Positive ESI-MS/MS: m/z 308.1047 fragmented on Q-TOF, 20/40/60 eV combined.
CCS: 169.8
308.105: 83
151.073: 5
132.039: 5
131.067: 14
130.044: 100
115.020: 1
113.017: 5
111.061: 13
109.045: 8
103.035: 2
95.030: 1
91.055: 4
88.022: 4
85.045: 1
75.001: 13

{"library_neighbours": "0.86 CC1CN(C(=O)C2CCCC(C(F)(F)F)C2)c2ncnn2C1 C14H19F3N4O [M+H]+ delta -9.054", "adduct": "[M+H]+", "formula": "C12H16F3N3OS", "fragments": "131.067 C7H9F2+, 130.044 C4H8N3S+, 111.061 C7H8F+", "smiles": "CCc1nnc(NC(=O)C2CCCC(C(F)(F)F)C2)s1", "name": "N-(5-ethyl-1,3,4-thiadiazol-2-yl)-3-(trifluoromethyl)cyclohexane-1-carboxamide"}
